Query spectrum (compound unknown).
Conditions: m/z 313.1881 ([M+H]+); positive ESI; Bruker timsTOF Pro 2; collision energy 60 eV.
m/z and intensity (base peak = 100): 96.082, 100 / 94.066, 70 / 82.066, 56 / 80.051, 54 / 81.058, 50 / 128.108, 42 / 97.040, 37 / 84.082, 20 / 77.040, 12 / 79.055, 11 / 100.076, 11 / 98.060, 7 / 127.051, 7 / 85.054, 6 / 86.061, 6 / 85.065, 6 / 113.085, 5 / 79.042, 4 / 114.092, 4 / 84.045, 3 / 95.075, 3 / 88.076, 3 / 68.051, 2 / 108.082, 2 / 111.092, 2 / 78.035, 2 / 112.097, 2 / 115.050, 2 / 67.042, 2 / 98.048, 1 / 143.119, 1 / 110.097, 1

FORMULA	C14H24N4O4
GROUPS	amide, methoxy, tertiary amine, pyrrolidine
SMILES	COC1CC(CN(C)C(=O)COCc2nc(C)no2)N(C)C1
